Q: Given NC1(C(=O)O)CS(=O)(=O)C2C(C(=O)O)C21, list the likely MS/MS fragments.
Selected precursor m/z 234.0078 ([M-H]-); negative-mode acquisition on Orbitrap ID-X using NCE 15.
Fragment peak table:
126.0556:100 82.0657:76 108.0451:49 234.0070:35 146.0277:24 85.0290:23 190.0174:8 66.0344:7 63.9621:2
